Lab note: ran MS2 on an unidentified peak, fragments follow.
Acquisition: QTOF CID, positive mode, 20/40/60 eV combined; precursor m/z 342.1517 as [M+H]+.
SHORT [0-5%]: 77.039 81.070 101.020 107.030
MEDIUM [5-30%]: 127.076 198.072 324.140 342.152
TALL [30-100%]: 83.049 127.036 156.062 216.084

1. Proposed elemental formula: C17H21F2NO4
2. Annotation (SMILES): O=C(O)CCN(Cc1cccc(F)c1F)C(=O)CC1CCOCC1
